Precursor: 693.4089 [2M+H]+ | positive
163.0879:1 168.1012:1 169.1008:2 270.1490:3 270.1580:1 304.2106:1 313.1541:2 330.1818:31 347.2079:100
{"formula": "C18H26N4O3", "fragments": "347.2079 C18H27N4O3+; 330.1818 C18H24N3O3+", "groups": "amide, urea, benzene ring", "smiles": "C(C(=O)N(CC(N)=O)C1CCCC1)C(NC(N)=O)c1cccc(C)c1", "instrument": "Bruker timsTOF Pro 2", "collision_energy": "20 eV", "ccs": "261.1"}
